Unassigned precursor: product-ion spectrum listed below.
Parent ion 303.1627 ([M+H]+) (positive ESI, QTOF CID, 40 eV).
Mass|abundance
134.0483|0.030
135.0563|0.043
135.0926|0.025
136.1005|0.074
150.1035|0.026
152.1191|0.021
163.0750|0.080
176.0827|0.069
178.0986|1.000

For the [M+H]+ case the neutral comes to 303.1627 - 1.0073 = 302.1554 Da.
Q: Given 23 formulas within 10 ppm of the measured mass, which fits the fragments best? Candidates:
C13H20F2N4O2 0.0 ppm, 95%
C16H19FN4O +3.8 ppm, 100%
C11H22N6O2S +9.7 ppm, 95%
Most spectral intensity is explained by C16H19FN4O; it sits at +3.8 ppm with RDBE 9.
Working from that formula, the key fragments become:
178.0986 C9H12N3O+, loss of C7H8FN
176.0827 C9H10N3O+, loss of C7H10FN
163.0750 C8H9N3O+, loss of C8H11FN
135.0563 C7H7N2O+, loss of C9H13FN2
Pretty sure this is n1ccc(CNC(=O)NCc2ccccc2F)cc1N(C)C - formula checks out as C16H19FN4O.
Be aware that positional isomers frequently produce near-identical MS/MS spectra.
